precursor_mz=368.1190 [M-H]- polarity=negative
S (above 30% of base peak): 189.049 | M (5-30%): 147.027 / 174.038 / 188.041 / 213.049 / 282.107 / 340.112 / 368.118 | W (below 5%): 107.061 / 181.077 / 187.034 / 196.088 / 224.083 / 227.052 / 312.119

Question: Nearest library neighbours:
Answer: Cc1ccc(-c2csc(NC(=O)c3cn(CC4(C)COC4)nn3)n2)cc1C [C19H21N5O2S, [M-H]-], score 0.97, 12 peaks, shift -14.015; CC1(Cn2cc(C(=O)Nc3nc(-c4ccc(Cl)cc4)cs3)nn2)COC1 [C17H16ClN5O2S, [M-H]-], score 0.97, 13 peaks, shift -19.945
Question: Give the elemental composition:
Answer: C18H19N5O2S
Question: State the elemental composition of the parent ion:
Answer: C18H18N5O2S-
Question: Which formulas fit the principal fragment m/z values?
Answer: 189.049 C10H9N2S-; 188.041 C10H8N2S-; 174.038 C10H8NS-
Question: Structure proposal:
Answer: c1(-c2ccc(C)cc2)csc(NC(=O)c2cn(CC3(C)COC3)nn2)n1
Question: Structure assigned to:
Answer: 1-[(3-methyloxetan-3-yl)methyl]-N-[4-(4-methylphenyl)-1,3-thiazol-2-yl]-1H-1,2,3-triazole-4-carboxamide
Question: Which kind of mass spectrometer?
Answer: Bruker timsTOF Pro 2
Question: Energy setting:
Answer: stepped 20/40/60 eV
Question: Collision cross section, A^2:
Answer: 203.5
